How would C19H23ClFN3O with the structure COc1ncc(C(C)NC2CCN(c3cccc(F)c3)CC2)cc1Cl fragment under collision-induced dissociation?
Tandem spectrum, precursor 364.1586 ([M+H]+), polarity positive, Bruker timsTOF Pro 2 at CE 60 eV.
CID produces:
# INTENSE [>30%]
170.0378; 155.0139; 142.0424; 135.0684; 107.0736; 106.0661; 101.0161
# MODERATE [5-30%]
134.0612
